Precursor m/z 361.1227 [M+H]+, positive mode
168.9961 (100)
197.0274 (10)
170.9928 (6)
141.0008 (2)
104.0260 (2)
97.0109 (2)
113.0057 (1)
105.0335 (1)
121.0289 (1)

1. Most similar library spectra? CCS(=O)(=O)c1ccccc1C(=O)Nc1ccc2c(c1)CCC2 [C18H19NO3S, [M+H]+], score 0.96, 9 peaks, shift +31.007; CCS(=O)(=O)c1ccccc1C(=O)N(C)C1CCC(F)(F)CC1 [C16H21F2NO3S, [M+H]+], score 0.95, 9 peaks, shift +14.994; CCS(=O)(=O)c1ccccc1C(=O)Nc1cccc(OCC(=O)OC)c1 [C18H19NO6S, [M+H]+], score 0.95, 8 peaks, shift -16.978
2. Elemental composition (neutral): C18H20N2O4S
3. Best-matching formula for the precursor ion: C18H21N2O4S+
4. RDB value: 10
5. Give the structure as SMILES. CCNC(=O)c1cccc(NC(=O)c2ccccc2S(=O)(=O)CC)c1
6. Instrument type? Bruker timsTOF Pro 2
7. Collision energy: 40 eV
8. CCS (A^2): 178.4
